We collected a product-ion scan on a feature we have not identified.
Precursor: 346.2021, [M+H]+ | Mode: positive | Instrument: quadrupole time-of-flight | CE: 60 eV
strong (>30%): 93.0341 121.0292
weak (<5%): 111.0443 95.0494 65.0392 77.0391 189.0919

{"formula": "C20H27NO4", "smiles": "O=C(NC1CC(O)C12CCOCC2)c1cccc(OC2CCCC2)c1"}
